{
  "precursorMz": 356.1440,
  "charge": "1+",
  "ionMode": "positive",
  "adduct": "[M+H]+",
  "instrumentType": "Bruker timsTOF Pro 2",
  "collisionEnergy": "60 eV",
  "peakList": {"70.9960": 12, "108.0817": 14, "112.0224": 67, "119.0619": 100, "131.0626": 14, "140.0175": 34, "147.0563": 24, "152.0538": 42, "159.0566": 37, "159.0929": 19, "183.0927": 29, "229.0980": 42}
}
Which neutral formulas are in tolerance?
C11H17F4N7O2 (-3.6 ppm), C19H21N3O2S (+3.6 ppm), C11H17N9O5 (+4.1 ppm); 71 CHNOPSFCl formulas within 10 ppm
Top-ranked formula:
C19H21N3O2S
Structure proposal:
Cc1nc(CC2CC2)sc1C(=O)N1CC(C)C(=O)Nc2ccccc21
